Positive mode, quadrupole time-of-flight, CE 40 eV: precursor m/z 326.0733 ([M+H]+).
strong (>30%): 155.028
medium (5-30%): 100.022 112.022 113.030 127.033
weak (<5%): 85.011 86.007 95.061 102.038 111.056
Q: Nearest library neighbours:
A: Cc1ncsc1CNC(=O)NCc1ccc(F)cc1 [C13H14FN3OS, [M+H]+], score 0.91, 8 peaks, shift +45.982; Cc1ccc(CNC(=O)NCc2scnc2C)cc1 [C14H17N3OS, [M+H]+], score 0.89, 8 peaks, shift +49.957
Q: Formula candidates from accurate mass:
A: C14H16ClN3O2S (+2.6 ppm), C11H20Cl2F3NS (+4.5 ppm), C8H17F2NO8S (+5.3 ppm), C15H8F5N3 (+6.7 ppm); 82 CHNOPSFCl formulas within 10 ppm
Q: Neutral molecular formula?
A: C14H16ClN3O2S
Q: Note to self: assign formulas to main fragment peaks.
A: 155.028 C6H7N2OS+, 127.033 C5H7N2S+, 113.030 C5H7NS+, 112.022 C5H6NS+, 100.022 C4H6NS+
Q: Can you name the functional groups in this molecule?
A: urea; benzene ring; thiazole; aryl chloride
Q: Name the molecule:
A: 1-[2-(4-chlorophenoxy)ethyl]-3-[(4-methyl-1,3-thiazol-5-yl)methyl]urea
Q: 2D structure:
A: Cc1ncsc1CNC(=O)NCCOc1ccc(Cl)cc1
